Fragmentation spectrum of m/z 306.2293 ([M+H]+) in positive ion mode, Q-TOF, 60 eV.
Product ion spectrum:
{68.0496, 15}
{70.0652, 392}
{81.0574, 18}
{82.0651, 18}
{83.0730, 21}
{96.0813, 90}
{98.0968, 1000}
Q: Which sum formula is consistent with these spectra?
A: C16H27N5O
Q: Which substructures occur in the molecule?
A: amide; tertiary amine; piperidine; piperazine; imidazole
Q: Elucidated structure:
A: CCn1ccnc1C(=O)N1CCN(C2CCCN(C)C2)CC1
Q: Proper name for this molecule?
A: 1-(1-ethyl-1H-imidazole-2-carbonyl)-4-(1-methylpiperidin-3-yl)piperazine
